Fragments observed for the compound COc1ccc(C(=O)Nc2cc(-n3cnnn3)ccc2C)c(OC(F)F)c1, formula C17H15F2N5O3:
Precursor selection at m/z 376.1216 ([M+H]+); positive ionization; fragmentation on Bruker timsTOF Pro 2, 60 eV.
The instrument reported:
| m/z | Relative intensity (%) | ion |
| :--- | :--- | :--- |
| 77.0388 | 38 | C6H5+ |
| 95.0299 | 61 |  |
| 97.0456 | 15 |  |
| 104.0500 | 14 | C7H6N+ |
| 110.0171 | 72 |  |
| 131.0611 | 30 |  |
| 147.0561 | 16 |  |
| 151.0394 | 30 | C8H7O3+ |
| 153.0356 | 100 |  |
| 158.0718 | 17 |  |
| 201.0362 | 17 | C9H7F2O3+ |
| 237.0894 | 11 |  |
CCS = 192.3
